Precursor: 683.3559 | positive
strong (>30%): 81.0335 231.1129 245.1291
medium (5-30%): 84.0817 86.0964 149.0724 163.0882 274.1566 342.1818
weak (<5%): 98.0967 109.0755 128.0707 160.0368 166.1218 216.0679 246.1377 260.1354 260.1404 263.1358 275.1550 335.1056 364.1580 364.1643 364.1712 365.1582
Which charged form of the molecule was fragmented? [2M+H]+. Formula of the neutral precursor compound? C19H23N3O3. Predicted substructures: amide; urea; benzene ring; furan. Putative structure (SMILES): O=C(NCc1cccc(C(=O)NCc2ccco2)c1)NCC1CCC1. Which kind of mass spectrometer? Bruker timsTOF Pro 2. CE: 40 eV. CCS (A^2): 255.9.
